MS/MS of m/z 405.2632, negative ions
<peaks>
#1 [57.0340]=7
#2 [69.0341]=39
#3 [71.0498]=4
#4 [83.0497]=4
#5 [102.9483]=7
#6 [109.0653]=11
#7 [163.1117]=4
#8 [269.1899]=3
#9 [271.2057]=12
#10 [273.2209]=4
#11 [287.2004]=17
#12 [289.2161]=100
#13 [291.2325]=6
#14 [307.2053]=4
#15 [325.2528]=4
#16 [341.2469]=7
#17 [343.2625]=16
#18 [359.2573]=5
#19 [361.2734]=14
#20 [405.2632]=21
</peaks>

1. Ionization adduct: [M-H]-
2. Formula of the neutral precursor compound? C24H38O5
3. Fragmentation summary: 361.2734 C23H37O3-, 343.2625 C23H35O2-, 289.2161 C19H29O2-, 287.2004 C19H27O2-, 271.2057 C19H27O-, 109.0653 C7H9O-, 69.0341 C4H5O-, 57.0340 C3H5O-
4. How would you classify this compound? Lipids and lipid-like molecules > Steroids and steroid derivatives > Bile acids, alcohols and derivatives
5. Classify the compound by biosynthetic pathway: Terpenoids; Steroids
6. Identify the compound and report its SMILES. CC(CCC(=O)O)C1CCC2C3C(O)CC4CC(=O)CCC4(C)C3CC(O)C12C
7. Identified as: 7 alpha,12alpha-Dihydroxy-3-ketocholanic acid
8. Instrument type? Orbitrap ID-X
9. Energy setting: NCE 60
